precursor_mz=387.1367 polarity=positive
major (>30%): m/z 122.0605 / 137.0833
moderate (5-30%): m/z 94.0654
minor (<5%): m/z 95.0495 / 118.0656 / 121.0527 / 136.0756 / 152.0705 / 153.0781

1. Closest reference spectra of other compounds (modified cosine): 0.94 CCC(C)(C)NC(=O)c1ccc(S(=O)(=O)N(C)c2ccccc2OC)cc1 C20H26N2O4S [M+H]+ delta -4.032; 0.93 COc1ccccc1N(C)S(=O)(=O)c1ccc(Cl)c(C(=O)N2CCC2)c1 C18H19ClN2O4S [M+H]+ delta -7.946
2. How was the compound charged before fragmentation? [M+H]+
3. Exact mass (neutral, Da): 386.1300
4. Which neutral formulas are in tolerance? C17H20F2N2O6 (+1.2 ppm), C20H22N2O4S (-1.6 ppm), C18H21F3N2O2S (+4.8 ppm); 72 CHNOPSFCl formulas within 5 ppm
5. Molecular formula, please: C20H22N2O4S
6. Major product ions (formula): 137.0833 C8H11NO+; 122.0605 C7H8NO+; 94.0654 C6H8N+
7. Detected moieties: amide; methoxy; aniline nitrogen; sulfonamide; benzene ring
8. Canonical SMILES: COc1ccccc1N(C)S(=O)(=O)c1ccc2c(c1)N(C(=O)C1CC1)CC2
9. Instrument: Orbitrap ID-X
10. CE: NCE 15/20/60 merged
